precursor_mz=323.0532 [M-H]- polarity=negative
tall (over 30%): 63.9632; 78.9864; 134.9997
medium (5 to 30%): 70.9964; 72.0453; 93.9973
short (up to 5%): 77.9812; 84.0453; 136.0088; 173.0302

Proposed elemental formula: C14H16N2O3S2. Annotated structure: CNC(=O)CS(=O)(=O)Cc1sc(-c2ccccc2)nc1C. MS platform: Bruker timsTOF Pro 2. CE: 40 eV. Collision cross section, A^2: 175.1.
